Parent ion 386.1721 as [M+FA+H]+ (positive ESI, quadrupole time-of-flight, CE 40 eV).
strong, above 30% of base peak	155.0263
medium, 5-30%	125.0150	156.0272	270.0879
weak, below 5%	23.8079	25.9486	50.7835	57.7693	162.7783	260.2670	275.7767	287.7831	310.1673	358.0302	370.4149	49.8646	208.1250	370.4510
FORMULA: C18H26ClNO3
FRAGMENTS: 270.0879 C13H17ClNO3+; 155.0263 C8H8ClO+; 125.0150 C7H6Cl+
GROUPS: alcohol; methoxy; tertiary amine; benzene ring; pyrrolidine; aryl chloride
SMILES: COc1cc(Cl)ccc1CN1CCCC1C1COCCC1(C)O
